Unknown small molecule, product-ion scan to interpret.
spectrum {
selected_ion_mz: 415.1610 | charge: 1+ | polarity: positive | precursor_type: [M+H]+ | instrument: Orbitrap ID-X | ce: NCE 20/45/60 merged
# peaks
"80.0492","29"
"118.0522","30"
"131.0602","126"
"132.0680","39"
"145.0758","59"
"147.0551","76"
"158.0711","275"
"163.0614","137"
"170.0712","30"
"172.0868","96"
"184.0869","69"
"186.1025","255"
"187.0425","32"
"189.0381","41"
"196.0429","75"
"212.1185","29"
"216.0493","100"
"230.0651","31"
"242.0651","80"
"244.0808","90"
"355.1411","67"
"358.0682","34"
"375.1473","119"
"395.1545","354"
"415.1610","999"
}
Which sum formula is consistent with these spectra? C19H17F3N8. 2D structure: FC(F)(F)c1nnc2ccc(N3CCCN(c4cnc5ccccc5n4)CC3)nn12.
